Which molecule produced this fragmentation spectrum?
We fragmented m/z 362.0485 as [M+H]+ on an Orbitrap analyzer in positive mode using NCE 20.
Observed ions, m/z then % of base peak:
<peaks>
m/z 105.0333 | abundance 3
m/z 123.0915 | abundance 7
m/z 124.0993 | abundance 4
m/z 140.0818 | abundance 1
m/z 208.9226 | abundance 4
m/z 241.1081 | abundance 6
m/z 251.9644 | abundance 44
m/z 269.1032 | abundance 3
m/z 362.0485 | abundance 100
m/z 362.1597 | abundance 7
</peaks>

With [M+H]+ as the ion type, we get M = 362.0485 - 1.0073 = 361.0412.
How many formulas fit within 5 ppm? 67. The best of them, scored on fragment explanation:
C12H13ClFN5O3S +0.2 ppm, 83%
C13H11N7O2S2 -0.9 ppm, 83%
C13H17ClN3O3PS -1.3 ppm, 83%
C14H17Cl2N3O2S -1.7 ppm, 88%
The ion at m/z 208.9226 discriminates the candidates: C14H17Cl2N3O2S gives C6H3Cl2O2S+, while C13H11N7O2S2 offers no subformula.
In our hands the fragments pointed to C14H17Cl2N3O2S: -1.7 ppm, RDBE 7.
So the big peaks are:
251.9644 C8H8Cl2NO2S+, loss of C6H10N2
208.9226 C6H3Cl2O2S+, loss of C8H15N3
124.0993 C7H12N2+, loss of C7H6Cl2NO2S
123.0915 C7H11N2+, loss of C7H7Cl2NO2S
Candidate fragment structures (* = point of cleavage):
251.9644 *CN(C)S(=O)(=O)c1cc(Cl)ccc1Cl
208.9226 *S(=O)(=O)c1cc(Cl)ccc1Cl
124.0993 *Cc1cnn(CC)c1C
123.0915 *Cc1cnn(CC)c1C
We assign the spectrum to 2,5-dichloro-N-[(1-ethyl-5-methyl-1H-pyrazol-4-yl)methyl]-N-methylbenzenesulfonamide, formula C14H17Cl2N3O2S, SMILES CCn1ncc(CN(C)S(=O)(=O)c2cc(Cl)ccc2Cl)c1C.
